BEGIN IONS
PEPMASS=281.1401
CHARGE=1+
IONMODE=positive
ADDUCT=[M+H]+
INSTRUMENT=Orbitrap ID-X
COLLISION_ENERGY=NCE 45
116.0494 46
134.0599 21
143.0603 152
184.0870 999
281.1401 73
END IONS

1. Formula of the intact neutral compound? C16H16N4O
2. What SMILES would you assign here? CCc1cc(Oc2ccc(-n3cccn3)cc2)nc(C)n1
